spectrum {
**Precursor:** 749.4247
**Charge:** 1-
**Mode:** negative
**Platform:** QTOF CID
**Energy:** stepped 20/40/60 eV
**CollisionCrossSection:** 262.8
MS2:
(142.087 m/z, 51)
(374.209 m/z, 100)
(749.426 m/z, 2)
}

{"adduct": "[2M-H]-", "formula": "C20H29N3O4", "precursor_ion": "C40H57N6O8-", "name": "2-[1-({[6-(cyclohexyloxy)pyridin-3-yl]methyl}carbamoyl)piperidin-3-yl]acetic acid", "smiles": "O=C(O)CC1CCCN(C(=O)NCc2ccc(OC3CCCCC3)nc2)C1"}
